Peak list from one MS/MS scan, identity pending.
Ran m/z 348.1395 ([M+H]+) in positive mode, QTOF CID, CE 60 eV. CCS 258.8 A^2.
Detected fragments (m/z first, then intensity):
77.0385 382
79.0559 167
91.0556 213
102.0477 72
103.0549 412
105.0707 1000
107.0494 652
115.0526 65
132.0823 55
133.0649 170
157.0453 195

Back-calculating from [M+H]+, 348.1395 - 1.0073 yields a neutral mass of 347.1322 Da.
71 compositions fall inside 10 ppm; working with C19H19F2NO3 (-3.1 ppm; RDBE 10).
Annotated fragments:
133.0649 C9H9O+, loss of C10H11F2NO2
115.0526 C9H7+, loss of C10H13F2NO3
107.0494 C7H7O+, loss of C12H13F2NO2; hydroxybenzyl
77.0385 C6H5+, loss of C13H15F2NO3; phenyl
Suggested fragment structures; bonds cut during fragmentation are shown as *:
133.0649 *C1c2ccccc2CC1O
115.0526 *C1Cc2ccccc2C1*
107.0494 *Cc1ccc(O*)cc1
Here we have 3-[4-(difluoromethoxy)phenyl]-N-(2-hydroxy-2,3-dihydro-1H-inden-1-yl)propanamide, C19H19F2NO3, whose SMILES is O=C(CCc1ccc(OC(F)F)cc1)NC1c2ccccc2CC1O.
